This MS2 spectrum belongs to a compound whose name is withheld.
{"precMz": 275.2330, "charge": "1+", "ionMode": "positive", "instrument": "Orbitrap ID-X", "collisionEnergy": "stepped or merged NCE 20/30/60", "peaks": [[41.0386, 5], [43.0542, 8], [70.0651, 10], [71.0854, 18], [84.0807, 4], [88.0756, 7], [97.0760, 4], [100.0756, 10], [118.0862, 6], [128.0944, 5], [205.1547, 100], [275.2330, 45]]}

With [M+H]+ as the ion type, we get M = 275.2330 - 1.0073 = 274.2257.
At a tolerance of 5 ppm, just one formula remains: C14H30N2O3, with +0.3 ppm error and an RDBE of 1.
Identify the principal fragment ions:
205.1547 C9H21N2O3+, loss of C5H10
128.0944 C6H12N2O+, loss of C8H19O2
118.0862 C5H12NO2+, loss of C9H19NO
100.0756 C5H10NO+, loss of C9H21NO2
88.0756 C4H10NO+, loss of C10H21NO2
71.0854 C5H11+, loss of C9H20N2O3
70.0651 C4H8N+, loss of C10H23NO3
43.0542 C3H7+, loss of C11H24N2O3
41.0386 C3H5+, loss of C11H26N2O3
Pieces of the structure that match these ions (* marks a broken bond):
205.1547 *OCC(O)CN1CCN(CCO)CC1
128.0944 *N1CCN(CCO)CC1
71.0854 *C(C)(C)CC
Record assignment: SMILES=CCC(C)(C)OCC(O)CN1CCN(CCO)CC1; formula=C14H30N2O3
